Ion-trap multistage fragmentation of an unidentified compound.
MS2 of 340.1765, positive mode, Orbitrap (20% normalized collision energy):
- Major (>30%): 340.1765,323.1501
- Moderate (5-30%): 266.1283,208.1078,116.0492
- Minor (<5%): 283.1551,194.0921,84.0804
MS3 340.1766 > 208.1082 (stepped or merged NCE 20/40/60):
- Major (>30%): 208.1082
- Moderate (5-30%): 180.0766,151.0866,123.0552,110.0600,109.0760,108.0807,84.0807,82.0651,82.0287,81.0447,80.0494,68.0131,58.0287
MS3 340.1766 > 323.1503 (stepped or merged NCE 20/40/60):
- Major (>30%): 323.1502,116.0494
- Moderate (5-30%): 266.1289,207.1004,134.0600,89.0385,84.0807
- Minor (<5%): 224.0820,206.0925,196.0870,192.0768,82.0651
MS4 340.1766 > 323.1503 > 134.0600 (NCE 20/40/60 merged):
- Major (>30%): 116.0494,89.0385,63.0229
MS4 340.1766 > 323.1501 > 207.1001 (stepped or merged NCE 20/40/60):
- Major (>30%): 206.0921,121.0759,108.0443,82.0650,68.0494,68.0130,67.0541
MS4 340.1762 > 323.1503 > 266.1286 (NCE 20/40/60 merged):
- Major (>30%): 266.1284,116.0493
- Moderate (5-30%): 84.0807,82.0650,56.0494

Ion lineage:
C18H22N5O2+ -(C8H8N2)-> C10H14N3O2+
C18H22N5O2+ -(H3N)-> C18H19N4O2+ -(C8H6N)-> C10H13N3O2+
C18H22N5O2+ -(H3N)-> C18H19N4O2+ -(C2H3NO)-> C16H16N3O+
Q: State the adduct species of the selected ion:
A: [M+H]+
Q: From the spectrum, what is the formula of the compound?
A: C18H21N5O2
Q: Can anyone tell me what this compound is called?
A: Alogliptin
Q: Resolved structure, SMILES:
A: c1ccc(Cn2c(N3CCCC(N)C3)cc(=O)n(C)c2=O)c(C#N)c1
